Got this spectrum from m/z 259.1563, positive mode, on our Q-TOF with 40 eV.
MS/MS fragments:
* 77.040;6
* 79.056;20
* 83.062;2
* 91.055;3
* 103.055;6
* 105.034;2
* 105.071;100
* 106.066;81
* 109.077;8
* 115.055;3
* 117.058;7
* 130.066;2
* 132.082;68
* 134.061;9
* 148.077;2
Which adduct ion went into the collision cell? [M+H]+
Predicted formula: C14H18N4O
Structure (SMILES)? Cc1cnn(CCNC(C(N)=O)c2ccccc2)c1
